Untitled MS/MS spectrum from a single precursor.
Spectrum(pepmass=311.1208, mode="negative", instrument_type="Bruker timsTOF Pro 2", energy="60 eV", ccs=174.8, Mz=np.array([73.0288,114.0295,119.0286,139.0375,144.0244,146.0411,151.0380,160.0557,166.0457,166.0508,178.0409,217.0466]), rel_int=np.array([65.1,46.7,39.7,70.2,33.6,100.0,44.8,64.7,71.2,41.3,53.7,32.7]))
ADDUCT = [M-H]-
FORMULA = C15H18F2N2O3
GROUPS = carboxylic acid; urea; benzene ring; aryl fluoride
SMILES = CC(CNC(=O)N1CCc2c(F)cc(F)cc2C1C)C(=O)O
